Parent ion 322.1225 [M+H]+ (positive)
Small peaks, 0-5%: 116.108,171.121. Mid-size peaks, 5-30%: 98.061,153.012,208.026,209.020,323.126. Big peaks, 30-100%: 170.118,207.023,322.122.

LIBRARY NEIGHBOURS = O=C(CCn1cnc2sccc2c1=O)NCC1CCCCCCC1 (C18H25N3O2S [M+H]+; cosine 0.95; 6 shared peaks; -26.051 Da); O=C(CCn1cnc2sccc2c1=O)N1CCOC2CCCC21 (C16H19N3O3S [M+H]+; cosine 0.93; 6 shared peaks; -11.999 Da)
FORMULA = C15H19N3O3S
PRECURSOR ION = C15H20N3O3S+
FRAGMENTS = 207.023 C9H7N2O2S+; 170.118 C9H16NO2+; 153.012 C6H5N2OS+; 98.061 C5H8NO+
SMILES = CC1(C)COCCN1C(=O)CCn1cnc2sccc2c1=O
INSTRUMENT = Bruker timsTOF Pro 2
COLLISION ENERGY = 20 eV
CCS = 175.4
